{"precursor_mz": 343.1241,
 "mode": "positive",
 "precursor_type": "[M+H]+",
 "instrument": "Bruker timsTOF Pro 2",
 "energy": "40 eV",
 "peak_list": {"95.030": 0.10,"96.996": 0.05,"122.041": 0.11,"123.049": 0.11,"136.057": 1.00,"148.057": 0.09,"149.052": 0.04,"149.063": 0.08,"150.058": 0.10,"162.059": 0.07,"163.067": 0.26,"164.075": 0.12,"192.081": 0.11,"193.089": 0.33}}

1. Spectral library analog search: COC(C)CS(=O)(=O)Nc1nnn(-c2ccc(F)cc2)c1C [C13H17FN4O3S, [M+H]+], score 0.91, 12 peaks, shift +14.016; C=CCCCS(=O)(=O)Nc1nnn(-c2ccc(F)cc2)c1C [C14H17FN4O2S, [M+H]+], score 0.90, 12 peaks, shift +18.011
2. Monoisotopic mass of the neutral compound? 342.1162
3. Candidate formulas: C14H19FN4O3S (+1.9 ppm), C20H20FO2P (-4.9 ppm), C8H19ClF4N6O2 (-7.6 ppm); 78 CHNOPSFCl formulas within 10 ppm
4. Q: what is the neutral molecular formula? C14H19FN4O3S
5. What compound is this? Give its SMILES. CCC(CS(=O)(=O)Nc1nnn(-c2ccc(F)cc2)c1C)OC
